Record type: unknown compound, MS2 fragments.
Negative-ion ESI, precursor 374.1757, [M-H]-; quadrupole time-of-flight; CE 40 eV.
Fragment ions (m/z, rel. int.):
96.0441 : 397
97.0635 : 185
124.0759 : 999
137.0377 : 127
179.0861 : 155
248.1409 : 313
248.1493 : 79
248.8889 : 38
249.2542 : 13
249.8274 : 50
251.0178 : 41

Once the [M-H]- adduct is accounted for, M = 374.1757 + 1.0073 = 375.1830 Da.
Elemental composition C16H29N3O5S (+0.5 ppm, RDBE 4), picked from 65 formulas within 10 ppm.
With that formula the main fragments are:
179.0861 C6H15N2O2S-, loss of C10H13NO3
137.0377 C3H9N2O2S-, loss of C13H19NO3
124.0759 C7H10NO-, loss of C9H18N2O4S
96.0441 C5H6NO-, loss of C11H22N2O4S
Formula C16H29N3O5S - structure CCCN(CCC)S(=O)(=O)N1CCN(C(=O)C2(C(=O)O)CCC2)CC1.
